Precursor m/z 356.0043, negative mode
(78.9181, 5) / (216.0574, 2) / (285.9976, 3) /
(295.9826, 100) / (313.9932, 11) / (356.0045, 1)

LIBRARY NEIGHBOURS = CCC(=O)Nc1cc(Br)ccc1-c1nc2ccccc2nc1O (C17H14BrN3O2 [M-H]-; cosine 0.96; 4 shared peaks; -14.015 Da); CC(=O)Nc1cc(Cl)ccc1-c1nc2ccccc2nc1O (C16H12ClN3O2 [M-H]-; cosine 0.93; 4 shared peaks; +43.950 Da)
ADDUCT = [M-H]-
NEUTRAL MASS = 357.0113
FORMULA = C16H12BrN3O2
DIAGNOSTIC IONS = 78.9181 = bromide
SMILES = CC(=O)Nc1cc(Br)ccc1-c1nc2ccccc2nc1O
INSTRUMENT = Bruker timsTOF Pro 2
COLLISION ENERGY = 40 eV
CCS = 173.1
